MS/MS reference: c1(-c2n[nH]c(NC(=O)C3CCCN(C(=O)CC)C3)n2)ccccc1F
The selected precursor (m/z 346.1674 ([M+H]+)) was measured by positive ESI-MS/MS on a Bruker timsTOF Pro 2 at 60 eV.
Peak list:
short at m/z 191.0432 162.0453 [C8H5FN3+] 140.1065 [C8H14NO+] 117.0449 [C7H5N2+] 94.0656 [C6H8N+].
medium at m/z 191.0729 [C9H8FN4+] 179.0732 [C8H8FN4+] 137.0516 95.0240 69.0698 [C5H9+].
tall at m/z 112.0759 [C6H10NO+] 84.0808 [C5H10N+].
Ion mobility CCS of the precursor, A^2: 178.3
